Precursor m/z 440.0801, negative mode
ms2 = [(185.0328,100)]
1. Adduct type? [M+Cl]-
2. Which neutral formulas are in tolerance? C20H15F4N3O2 (+1.6 ppm), C18H20N3O6P (+4.3 ppm), C22H16FN3O4 (-4.4 ppm); 85 CHNOPSFCl formulas within 5 ppm
3. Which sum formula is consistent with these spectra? C20H15F4N3O2
4. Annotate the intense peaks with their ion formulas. 185.0328 C8H4F3N2-
5. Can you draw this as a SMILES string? CC(O)(Cn1ccc2cc(F)ccc21)C(=O)Nc1ccc(C#N)c(C(F)(F)F)c1
6. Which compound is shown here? (R)-UT-155
7. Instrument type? Orbitrap ID-X
8. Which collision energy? NCE 60
